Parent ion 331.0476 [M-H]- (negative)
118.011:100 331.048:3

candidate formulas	C17H14ClFN2S (-0.4 ppm), C15H10F2N4OS (+1.6 ppm), C14H12ClF3N2O2 (+2.8 ppm), C19H12ClF3 (-9.3 ppm); 101 CHNOPSFCl formulas within 10 ppm
formula	C14H12ClF3N2O2
precursor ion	C14H11ClF3N2O2-
rdbe	8
smiles	c1(C(C)(C)NC(=O)c2ccc(F)cc2Cl)cc(C(F)F)on1
instrument	Bruker timsTOF Pro 2
collision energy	stepped 20/40/60 eV
ccs	169.9
